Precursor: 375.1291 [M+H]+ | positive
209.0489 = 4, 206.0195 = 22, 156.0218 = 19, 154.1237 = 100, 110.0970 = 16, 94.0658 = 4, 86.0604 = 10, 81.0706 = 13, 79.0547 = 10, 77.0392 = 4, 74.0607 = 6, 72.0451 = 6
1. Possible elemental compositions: C17H21ClF2N2O3 (+2.5 ppm), C13H20ClFN8S (+3.8 ppm), C12H20Cl2N10 (-8.3 ppm), C23H19ClN2O (+8.6 ppm), C18H24F2O2S2 (+8.7 ppm); 118 CHNOPSFCl formulas within 10 ppm
2. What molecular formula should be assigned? C17H21ClF2N2O3
3. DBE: 7
4. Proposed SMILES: O=C(CN1CCOC2CCCCC21)Nc1ccc(OC(F)F)c(Cl)c1
5. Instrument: Bruker timsTOF Pro 2
6. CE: 60 eV
7. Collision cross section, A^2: 188.2
